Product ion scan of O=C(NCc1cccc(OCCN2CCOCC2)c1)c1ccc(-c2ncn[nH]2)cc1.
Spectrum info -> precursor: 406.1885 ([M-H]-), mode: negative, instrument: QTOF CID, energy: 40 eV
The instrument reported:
406.187 [100]  293.104 [78]  292.095 [77]  143.048 [39]  141.047 [6]  273.131 [5]  305.101 [3]  148.042 [3]
